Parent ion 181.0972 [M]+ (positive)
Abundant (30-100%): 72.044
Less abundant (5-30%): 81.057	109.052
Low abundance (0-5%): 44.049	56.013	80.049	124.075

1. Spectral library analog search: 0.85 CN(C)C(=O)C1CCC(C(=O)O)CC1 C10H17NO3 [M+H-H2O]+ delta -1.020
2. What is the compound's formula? C9H13N2O2+
3. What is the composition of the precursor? C9H13N2O2+
4. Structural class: Methylpyridines
5. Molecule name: pyridostigmine
6. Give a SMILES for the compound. CN(C)C(=O)Oc1ccc[n+](C)c1
7. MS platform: Orbitrap ID-X
8. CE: NCE 60
